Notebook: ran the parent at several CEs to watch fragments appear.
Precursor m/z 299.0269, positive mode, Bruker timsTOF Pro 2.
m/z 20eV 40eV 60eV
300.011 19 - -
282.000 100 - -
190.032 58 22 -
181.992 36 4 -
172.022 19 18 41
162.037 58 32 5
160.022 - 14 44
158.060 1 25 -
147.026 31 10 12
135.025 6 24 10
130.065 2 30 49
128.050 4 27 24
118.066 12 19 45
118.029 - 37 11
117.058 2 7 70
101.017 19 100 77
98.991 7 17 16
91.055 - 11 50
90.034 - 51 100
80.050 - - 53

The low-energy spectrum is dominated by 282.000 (C10H8N3O3S2+), the high-energy spectrum by 90.034 (C6H4N+).
Which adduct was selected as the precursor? [M+H]+
Identify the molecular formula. C10H10N4O3S2
Annotated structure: Cc1nnsc1C(=O)Nc1ccc(S(N)(=O)=O)cc1
What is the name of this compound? 4-methyl-N-(4-sulfamoylphenyl)-1,2,3-thiadiazole-5-carboxamide
